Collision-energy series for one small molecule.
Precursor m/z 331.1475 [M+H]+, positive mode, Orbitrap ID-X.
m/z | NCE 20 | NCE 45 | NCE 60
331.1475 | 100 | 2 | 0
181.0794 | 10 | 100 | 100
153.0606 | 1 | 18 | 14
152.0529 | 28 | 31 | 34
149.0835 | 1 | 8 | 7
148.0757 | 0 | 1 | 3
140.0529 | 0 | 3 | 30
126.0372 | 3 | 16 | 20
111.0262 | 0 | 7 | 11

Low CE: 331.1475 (C18H23N2O2S+) most intense. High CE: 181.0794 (C9H13N2S+) most intense.
Which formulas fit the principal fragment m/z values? 181.0794 C9H13N2S+; 153.0606 C8H11NS+; 152.0529 C8H10NS+; 140.0529 C7H10NS+; 126.0372 C6H8NS+; 111.0262 C6H7S+
Formula: C18H22N2O2S
What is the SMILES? Cc1cccc(OCC(=O)N(C)C2CCCc3nc(C)sc32)c1
